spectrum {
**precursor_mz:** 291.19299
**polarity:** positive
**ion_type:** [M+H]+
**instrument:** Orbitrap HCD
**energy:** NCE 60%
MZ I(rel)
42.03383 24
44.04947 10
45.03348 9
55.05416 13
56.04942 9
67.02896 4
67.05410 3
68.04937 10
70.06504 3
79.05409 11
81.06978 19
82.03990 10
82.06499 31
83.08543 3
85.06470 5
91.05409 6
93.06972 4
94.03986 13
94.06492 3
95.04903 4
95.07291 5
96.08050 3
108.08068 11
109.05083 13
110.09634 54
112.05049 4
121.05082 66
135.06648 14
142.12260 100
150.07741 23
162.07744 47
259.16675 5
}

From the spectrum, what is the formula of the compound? C14H22N6O. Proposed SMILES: N1CCC(CNc2nccn3c(C)nnc23)(COC)CC1.
